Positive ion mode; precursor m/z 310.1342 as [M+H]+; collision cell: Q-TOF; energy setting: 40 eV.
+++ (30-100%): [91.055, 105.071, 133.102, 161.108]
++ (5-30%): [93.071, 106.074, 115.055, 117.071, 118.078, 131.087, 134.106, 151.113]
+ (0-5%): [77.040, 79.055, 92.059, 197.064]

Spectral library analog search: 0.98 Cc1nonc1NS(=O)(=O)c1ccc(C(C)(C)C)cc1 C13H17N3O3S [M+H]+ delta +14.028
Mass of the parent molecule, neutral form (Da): 309.1259
Which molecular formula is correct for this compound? C13H19N5O2S
From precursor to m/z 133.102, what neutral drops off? C3H7N5O2S
Any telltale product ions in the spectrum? 77.040 = phenyl
What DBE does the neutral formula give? 7
Deduced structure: c1(S(=O)(=O)NCc2nnn(C)n2)ccc(C(C)(C)C)cc1
Common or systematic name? 4-tert-butyl-N-[(2-methyl-2H-1,2,3,4-tetrazol-5-yl)methyl]benzene-1-sulfonamide
